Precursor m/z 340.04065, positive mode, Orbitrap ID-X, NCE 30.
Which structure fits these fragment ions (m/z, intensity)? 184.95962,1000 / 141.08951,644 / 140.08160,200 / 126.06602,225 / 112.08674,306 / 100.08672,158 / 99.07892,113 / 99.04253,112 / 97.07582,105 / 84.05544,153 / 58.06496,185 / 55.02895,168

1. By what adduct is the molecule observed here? [M+H]+
2. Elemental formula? C12H14BrN5O2
3. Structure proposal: n1nnc(NC(=O)COc2ccc(Br)cc2)n1CCC
